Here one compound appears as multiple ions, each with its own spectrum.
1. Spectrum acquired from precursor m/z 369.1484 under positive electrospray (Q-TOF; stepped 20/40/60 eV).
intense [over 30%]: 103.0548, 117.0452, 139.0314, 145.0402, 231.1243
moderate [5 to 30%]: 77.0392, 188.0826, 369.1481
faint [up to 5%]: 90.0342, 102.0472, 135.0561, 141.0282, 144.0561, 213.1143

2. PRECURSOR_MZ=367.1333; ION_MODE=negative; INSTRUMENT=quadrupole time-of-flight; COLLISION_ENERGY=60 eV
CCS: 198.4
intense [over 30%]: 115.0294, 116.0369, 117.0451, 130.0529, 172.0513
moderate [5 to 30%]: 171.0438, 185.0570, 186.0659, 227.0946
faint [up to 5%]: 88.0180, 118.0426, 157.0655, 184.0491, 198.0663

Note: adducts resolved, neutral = 368.1411 from 369.1484 as [M+H]+, 368.1406 from 367.1333 as [M-H]-.
Question: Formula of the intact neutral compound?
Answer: C20H21ClN4O
Question: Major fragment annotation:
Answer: from the [M+H]+ precursor, 231.1243 C12H15N4O+; 145.0402 C8H5N2O+; 139.0314 C8H8Cl+; 117.0452 C7H5N2+; 103.0548 C8H7+
Question: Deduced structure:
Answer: CC(c1ccc(Cl)cc1)N1CCN(C(=O)c2ccc3cc[nH]c3n2)CC1
